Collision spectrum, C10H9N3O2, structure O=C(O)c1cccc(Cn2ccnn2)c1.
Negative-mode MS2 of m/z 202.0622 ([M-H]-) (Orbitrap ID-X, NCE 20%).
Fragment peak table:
Ion m/z  Relative
68.0249  100
158.0715  60
130.0656  35
202.0612  32
